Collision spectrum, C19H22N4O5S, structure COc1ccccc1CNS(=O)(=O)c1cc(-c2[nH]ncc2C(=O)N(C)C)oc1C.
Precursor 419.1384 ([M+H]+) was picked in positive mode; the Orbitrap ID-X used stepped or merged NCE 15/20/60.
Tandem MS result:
Minor [<5%]: [65.0382 [C5H5+] / 107.0487 [C7H7O+] / 419.1383 [C19H23N4O5S+]]
Moderate [5-30%]: [93.0695 [C7H9+] / 109.0644 [C7H9O+] / 119.0600 [C7H7N2+] / 311.0809 [C12H15N4O4S+]]
Major [>30%]: [91.0538 [C7H7+] / 121.0644 [C8H9O+]]
